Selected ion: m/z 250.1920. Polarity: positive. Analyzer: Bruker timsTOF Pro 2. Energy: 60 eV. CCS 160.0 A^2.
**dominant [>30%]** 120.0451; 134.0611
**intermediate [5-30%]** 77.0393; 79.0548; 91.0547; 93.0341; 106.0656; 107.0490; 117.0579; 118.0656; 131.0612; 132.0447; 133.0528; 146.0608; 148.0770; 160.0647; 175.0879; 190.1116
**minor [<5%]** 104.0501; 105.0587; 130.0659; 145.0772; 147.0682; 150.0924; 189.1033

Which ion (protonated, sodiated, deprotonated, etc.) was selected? [M+H]+
Composition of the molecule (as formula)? C14H23N3O
Enter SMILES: COc1ccccc1N1CCN(CCCN)CC1
